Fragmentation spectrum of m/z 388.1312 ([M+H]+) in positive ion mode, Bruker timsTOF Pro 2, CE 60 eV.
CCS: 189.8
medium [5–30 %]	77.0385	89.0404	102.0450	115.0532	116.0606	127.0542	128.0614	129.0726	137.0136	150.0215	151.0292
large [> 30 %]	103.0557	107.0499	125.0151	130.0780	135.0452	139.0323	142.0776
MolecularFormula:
C21H22ClNO4
Any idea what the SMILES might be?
CN(Cc1ccc(C(=O)O)cc1)C(=O)C1(c2cccc(Cl)c2)CCOCC1
Substance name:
4-({1-[4-(3-chlorophenyl)oxan-4-yl]-N-methylformamido}methyl)benzoic acid
